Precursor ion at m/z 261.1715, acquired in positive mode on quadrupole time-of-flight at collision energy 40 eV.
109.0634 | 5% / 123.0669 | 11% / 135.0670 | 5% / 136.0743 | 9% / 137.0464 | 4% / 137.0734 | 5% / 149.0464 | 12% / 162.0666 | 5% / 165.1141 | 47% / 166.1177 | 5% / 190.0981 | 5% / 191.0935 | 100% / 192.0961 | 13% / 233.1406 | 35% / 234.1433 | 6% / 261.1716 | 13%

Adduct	[M+H]+
Neutral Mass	260.1637
Formula	C14H20N4O
Neutral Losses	C2H4 (ethylene) to 233.1406
Smiles	O=C(CC1CCC1)Nc1cncnc1N1CCCC1
